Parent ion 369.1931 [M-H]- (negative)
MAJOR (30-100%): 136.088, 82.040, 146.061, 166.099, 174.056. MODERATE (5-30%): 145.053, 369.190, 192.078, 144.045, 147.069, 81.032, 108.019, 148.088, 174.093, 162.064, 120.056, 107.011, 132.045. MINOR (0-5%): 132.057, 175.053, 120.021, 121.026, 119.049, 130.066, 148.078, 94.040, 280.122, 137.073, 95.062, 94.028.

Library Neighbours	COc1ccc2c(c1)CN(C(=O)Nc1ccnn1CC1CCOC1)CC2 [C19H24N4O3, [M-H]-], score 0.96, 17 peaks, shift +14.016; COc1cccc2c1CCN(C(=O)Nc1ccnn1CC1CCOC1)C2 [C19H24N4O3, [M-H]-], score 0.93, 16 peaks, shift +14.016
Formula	C20H26N4O3
Precursor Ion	C20H25N4O3-
Fragments	146.061 C9H8NO-, 136.088 C7H10N3-, 82.040 C3H4N3-
Name	7-ethoxy-N-{1-[(oxolan-3-yl)methyl]-1H-pyrazol-5-yl}-1,2,3,4-tetrahydroisoquinoline-2-carboxamide
Smiles	CCOc1ccc2c(c1)CN(C(=O)Nc1ccnn1CC1CCOC1)CC2
Instrument	Bruker timsTOF Pro 2
Collision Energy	40 eV
Ccs	197.8
